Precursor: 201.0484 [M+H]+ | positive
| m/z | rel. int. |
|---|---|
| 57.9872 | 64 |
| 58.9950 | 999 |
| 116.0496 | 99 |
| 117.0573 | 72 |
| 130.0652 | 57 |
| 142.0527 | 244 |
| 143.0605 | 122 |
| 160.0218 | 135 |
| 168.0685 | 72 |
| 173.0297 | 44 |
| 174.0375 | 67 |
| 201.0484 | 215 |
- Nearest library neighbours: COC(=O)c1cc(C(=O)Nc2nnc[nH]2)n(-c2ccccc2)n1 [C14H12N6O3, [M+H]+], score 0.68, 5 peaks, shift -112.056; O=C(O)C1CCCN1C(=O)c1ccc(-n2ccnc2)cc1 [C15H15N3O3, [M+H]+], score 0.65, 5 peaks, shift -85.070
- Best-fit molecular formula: C11H8N2S
- Class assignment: Organoheterocyclic compounds > Indoles and derivatives > Indoles
- What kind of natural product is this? Alkaloids / Tryptophan alkaloids
- Resolved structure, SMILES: c1ccc2c(-c3nccs3)c[nH]c2c1
- Can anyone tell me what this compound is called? Camalexin
- Instrument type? Orbitrap ID-X
- Energy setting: NCE 60%
